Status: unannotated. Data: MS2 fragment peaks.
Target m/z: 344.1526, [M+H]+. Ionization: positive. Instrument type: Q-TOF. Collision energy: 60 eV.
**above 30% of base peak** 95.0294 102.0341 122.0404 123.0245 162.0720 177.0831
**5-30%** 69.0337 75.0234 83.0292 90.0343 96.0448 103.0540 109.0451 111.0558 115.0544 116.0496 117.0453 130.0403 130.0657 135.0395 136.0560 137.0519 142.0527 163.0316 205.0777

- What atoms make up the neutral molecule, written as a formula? C17H18FN5O2
- Report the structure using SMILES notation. c1(C2(C)CN(C(=O)NCCCC#N)C2)nnc(-c2ccccc2F)o1
